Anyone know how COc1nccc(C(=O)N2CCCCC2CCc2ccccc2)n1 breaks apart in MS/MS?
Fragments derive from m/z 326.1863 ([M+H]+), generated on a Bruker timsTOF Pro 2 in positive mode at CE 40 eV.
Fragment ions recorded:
intense, above 30% of base peak: 91.0547 [C7H7+],109.0399 [C5H5N2O+],111.0559 [C5H7N2O+],117.0705 [C9H9+],131.0861 [C10H11+],166.0616 [C7H8N3O2+]. moderate, 5-30%: 105.0703 [C8H9+],115.0548 [C9H7+],137.0351 [C6H5N2O2+],154.0618 [C6H8N3O2+],188.1441 [C13H18N+]. faint, below 5%: 95.0863 [C7H11+],116.0622 [C9H8+],129.0703 [C10H9+],136.0511 [C6H6N3O+],145.1019 [C11H13+].
Ion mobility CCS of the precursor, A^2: 172.1
